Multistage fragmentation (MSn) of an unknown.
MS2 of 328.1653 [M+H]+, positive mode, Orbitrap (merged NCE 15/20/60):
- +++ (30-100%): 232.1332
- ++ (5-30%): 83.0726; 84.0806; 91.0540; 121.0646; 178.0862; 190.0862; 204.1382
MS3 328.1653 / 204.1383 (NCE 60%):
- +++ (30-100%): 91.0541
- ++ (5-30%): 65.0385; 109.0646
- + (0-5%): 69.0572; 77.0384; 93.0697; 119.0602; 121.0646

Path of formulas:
C18H22N3O3+, minus C5H4N2O2 gives C13H18NO+
1. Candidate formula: C18H21N3O3
2. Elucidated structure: C1CC(Oc2cccnn2)CCN1C(=O)COc1ccccc1C
